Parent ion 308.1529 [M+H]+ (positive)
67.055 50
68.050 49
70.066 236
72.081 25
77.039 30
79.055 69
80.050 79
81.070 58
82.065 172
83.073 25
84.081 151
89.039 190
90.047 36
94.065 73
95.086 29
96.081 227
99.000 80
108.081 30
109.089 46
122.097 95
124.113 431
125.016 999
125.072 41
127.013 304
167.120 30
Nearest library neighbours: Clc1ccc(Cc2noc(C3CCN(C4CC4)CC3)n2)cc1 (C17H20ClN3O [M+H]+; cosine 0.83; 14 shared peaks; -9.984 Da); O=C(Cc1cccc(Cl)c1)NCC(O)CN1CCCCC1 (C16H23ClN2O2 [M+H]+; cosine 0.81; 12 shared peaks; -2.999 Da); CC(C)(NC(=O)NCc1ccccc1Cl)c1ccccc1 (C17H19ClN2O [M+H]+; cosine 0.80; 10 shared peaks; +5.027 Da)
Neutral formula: C16H22ClN3O
Fragmentation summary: 125.016 C7H6Cl+; 124.113 C8H14N+; 96.081 C6H10N+; 89.039 C7H5+; 70.066 C4H8N+
Give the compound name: 3-[(2-chlorophenyl)methyl]-1-(1-cyclopropylpiperidin-4-yl)urea
Structure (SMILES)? O=C(NCc1ccccc1Cl)NC1CCN(C2CC2)CC1
Instrument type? Bruker timsTOF Pro 2
Collision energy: 60 eV
Collision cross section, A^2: 170.9
